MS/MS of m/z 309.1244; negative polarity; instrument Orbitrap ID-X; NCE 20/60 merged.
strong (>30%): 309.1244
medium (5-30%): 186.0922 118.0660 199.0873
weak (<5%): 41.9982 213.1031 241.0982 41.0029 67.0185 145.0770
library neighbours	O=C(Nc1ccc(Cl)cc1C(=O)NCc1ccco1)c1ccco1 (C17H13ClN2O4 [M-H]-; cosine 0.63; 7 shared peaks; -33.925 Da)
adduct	[M-H]-
formula	C18H18N2O3
fragments	213.1031 C13H13N2O-, 199.0873 C12H11N2O-, 186.0922 C12H12NO-, 118.0660 C8H8N-, 41.9982 CNO-
diagnostic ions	41.9982 = cyanate
smiles	O=C(Nc1ccc2c(c1)CN(C(=O)c1ccco1)CC2)C1CC1
